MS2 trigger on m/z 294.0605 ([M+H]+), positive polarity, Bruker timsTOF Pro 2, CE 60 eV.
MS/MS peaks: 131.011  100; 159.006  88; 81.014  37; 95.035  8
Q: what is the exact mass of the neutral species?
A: 293.0524
Q: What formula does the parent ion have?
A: C12H7F3N5O+
Q: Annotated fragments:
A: 159.006 C7H2F3O+; 131.011 C6H2F3+
Q: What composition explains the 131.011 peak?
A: C6H2F3+
Q: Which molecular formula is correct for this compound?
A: C12H6F3N5O
Q: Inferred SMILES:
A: c12nccc(NC(=O)c3c(F)cc(F)cc3F)n1ncn2
